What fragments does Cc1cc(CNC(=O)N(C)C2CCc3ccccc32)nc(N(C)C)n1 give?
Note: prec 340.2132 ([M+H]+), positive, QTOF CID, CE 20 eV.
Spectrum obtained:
(117.0706,14) [C9H9+] | (165.1140,3) [C8H13N4+] | (166.1218,3) | (167.1297,24) [C8H15N4+] | (192.1012,3) [C9H12N4O+]
(193.1092,100) [C9H13N4O+] | (223.1438,9) [C10H17N5O+] | (224.1514,45) [C10H18N5O+] | (340.2134,71) [C19H26N5O+]
